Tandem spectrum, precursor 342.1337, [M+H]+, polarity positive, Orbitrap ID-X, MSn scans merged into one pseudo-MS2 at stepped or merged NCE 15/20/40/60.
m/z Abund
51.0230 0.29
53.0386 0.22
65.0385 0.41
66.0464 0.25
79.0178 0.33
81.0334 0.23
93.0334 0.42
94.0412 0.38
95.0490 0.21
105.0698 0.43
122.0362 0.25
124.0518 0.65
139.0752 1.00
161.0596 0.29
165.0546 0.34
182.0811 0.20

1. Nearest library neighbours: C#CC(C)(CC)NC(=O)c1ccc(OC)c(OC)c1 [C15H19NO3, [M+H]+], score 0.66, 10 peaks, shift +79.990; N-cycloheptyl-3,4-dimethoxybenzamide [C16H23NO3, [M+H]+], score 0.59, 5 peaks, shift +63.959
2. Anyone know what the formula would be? C19H19NO5
3. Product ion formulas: 139.0752 C8H11O2+, 124.0518 C7H8O2+, 105.0698 C8H9+, 93.0334 C6H5O+, 65.0385 C5H5+
4. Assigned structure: COc1cc(OC)cc(C(=O)NCC(c2ccco2)c2ccco2)c1
